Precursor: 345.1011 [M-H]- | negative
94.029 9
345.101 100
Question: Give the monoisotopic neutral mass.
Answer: 346.1084
Question: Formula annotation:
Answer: C18H19ClN2O3
Question: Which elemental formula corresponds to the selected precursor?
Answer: C18H18ClN2O3-
Question: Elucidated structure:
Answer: c1cc(Cl)ccc1CCNC(=O)c1ccnc(OC2CCOC2)c1
Question: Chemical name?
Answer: N-[2-(4-chlorophenyl)ethyl]-2-(oxolan-3-yloxy)pyridine-4-carboxamide
Question: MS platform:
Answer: Orbitrap ID-X
Question: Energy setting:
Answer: 20% (normalized)
